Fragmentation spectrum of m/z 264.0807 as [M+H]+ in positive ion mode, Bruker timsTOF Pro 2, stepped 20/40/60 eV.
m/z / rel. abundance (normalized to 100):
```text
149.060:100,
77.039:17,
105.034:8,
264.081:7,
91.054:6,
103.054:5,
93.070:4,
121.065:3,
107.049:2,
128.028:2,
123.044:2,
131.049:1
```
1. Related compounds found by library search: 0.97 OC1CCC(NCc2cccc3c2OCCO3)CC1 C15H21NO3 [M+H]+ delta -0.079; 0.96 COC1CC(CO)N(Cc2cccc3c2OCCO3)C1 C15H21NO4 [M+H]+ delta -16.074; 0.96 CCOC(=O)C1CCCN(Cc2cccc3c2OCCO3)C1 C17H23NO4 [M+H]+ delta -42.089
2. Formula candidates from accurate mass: C12H10F5N (+0.3 ppm), C6H12F3N3O5 (+2.0 ppm), C12H13N3O2S (+2.2 ppm), C5H13F3N5O2P (-9.4 ppm); 29 CHNOPSFCl formulas within 10 ppm
3. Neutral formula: C12H13N3O2S
4. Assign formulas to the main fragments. 149.060 C9H9O2+; 121.065 C8H9O+; 105.034 C7H5O+; 103.054 C8H7+; 93.070 C7H9+; 91.054 C7H7+; 77.039 C6H5+
5. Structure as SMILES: Cc1nsc(NCc2cccc3c2OCCO3)n1
6. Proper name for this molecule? N-[(2,3-dihydro-1,4-benzodioxin-5-yl)methyl]-3-methyl-1,2,4-thiadiazol-5-amine
